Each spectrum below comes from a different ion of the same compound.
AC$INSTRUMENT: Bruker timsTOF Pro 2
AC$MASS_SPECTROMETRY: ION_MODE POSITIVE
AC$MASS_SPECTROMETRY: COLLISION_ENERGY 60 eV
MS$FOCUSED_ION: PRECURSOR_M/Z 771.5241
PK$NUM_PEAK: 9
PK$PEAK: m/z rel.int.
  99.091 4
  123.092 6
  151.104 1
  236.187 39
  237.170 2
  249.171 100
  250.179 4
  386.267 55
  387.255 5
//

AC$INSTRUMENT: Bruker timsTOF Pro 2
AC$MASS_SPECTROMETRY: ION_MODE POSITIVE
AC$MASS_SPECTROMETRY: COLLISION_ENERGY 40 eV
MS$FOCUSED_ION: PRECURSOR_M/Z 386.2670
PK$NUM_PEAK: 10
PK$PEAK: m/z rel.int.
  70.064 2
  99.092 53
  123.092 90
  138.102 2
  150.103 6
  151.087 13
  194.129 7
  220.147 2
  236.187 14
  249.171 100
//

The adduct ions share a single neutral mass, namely 385.2584 from 771.5241 as [2M+H]+; 385.2597 from 386.2670 as [M+H]+.
formula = C20H31N7O
fragments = from the [M+H]+ precursor, 249.171 C13H21N4O+; 236.187 C12H22N5+; 151.087 C8H11N2O+; 123.092 C7H11N2+; 99.092 C5H11N2+
smiles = Cc1nn(C)c(C)c1CC(=O)N1CCN(Cc2nnc3n2CCCCC3)CC1
